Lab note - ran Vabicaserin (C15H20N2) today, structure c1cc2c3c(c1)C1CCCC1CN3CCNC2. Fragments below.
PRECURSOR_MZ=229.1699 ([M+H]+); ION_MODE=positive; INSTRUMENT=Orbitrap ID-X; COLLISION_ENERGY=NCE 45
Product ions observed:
186.128 100
187.136 61
144.081 36
200.144 25
44.050 17
158.097 15
229.171 14
171.105 13
157.089 12
145.089 9
132.081 8
212.144 7
184.113 6
120.081 4
172.113 4
161.108 3
214.147 3
107.073 3
118.065 2
197.121 2
